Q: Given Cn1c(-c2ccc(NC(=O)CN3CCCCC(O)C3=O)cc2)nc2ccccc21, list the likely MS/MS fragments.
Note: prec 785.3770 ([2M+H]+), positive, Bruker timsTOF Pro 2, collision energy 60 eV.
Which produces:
114.092: 3% = C6H12NO+; 142.087: 6% = C7H12NO2+; 170.081: 5% = C8H12NO3+; 224.118: 12% = C14H14N3+; 393.193: 100% = C22H25N4O3+
Collision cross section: 288.0
